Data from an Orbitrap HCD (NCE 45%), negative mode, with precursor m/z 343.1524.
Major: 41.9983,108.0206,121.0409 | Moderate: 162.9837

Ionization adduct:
[M-H]-
Any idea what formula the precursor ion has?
C16H19N6O3-
Interpret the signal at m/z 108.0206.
C4H2N3O-
What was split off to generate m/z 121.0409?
C10H14N4O2
Best-fit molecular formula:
C16H20N6O3
Sum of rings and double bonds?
10
Write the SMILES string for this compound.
NC(=O)c1ccc(C(=O)Nc2cnn(CCN3CCOCC3)c2)nc1
